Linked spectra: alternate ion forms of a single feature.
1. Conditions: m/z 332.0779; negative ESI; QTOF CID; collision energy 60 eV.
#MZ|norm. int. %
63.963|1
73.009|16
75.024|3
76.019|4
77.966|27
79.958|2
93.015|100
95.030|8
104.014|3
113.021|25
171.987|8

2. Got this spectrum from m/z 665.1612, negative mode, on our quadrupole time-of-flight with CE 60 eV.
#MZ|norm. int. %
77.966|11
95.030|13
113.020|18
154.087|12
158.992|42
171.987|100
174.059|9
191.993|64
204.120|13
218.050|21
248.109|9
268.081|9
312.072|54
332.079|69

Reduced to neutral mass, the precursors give 333.0852 from 332.0779 as [M-H]-, 333.0842 from 665.1612 as [2M-H]-.
Candidate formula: C14H17F2NO4S
Which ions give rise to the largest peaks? from the [M-H]- precursor, 171.987 C6H3FNO2S-; 113.021 C6H3F2-; 95.030 C6H4F-; 77.966 NO2S-
Canonical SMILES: O=C(O)C1CCC(CNS(=O)(=O)c2c(F)cccc2F)CC1
